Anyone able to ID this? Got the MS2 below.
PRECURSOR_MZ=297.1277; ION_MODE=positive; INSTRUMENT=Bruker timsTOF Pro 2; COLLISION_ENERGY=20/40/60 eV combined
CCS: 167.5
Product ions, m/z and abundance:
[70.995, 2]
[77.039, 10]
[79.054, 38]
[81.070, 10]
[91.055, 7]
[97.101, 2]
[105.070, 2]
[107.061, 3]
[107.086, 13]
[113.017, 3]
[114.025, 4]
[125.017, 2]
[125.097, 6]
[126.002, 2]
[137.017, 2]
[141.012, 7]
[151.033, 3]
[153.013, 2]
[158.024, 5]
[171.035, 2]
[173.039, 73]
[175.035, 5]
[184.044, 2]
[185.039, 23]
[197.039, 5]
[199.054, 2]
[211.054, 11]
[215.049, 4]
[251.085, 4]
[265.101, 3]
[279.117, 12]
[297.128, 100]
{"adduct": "[M+H]+", "neutral_losses": "H2O (water) to 279.117", "formula": "C14H20N2O3S", "smiles": "COC(=O)c1sc(NCC2CC3CCCC3O2)nc1C"}
